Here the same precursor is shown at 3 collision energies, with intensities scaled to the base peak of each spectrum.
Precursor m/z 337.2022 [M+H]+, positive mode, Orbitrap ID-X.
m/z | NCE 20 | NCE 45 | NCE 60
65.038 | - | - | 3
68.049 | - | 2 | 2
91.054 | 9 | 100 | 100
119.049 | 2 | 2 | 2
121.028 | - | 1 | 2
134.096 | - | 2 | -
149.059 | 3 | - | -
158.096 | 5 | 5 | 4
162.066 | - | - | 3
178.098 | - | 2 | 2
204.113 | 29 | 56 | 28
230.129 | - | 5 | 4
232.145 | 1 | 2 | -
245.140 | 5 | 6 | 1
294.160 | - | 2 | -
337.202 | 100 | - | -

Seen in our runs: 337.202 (C20H25N4O+) tops the low-energy scan, 91.054 (C7H7+) tops the high-energy scan.
- MS2 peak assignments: 204.113 C11H14N3O+, 91.054 C7H7+
- Based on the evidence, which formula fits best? C20H24N4O
- Structure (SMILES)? CC1CC(=O)c2cnc(N3CCN(Cc4ccccc4)CC3)nc2C1
